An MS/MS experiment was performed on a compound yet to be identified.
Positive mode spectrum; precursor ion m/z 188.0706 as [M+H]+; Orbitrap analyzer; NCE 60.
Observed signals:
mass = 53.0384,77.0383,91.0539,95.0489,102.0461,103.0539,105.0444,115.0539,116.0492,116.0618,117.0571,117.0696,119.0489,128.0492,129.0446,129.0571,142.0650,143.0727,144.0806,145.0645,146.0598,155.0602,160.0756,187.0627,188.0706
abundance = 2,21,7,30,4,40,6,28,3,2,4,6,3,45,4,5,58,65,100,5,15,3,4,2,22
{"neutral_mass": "187.0633", "fragments": "144.0806 C10H10N+, 143.0727 C10H9N+, 142.0650 C10H8N+, 128.0492 C9H6N+, 77.0383 C6H5+", "formula": "C11H9NO2", "rdbe": "8", "groups": "carboxylic acid; benzene ring; pyridine", "smiles": "c12ccc(C(=O)O)cc1ccc(C)n2"}
